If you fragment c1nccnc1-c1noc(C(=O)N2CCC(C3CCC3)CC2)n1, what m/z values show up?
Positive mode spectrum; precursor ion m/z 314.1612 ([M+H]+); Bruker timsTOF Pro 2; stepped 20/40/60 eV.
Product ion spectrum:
79.055|6 <C6H7+>
81.071|22 <C6H9+>
93.071|3 <C7H9+>
95.087|10 <C7H11+>
110.098|3 <C7H12N+>
121.102|2 <C9H13+>
123.118|3 <C9H15+>
166.123|100 <C10H16NO+>
314.162|14 <C16H20N5O2+>
CCS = 180.5
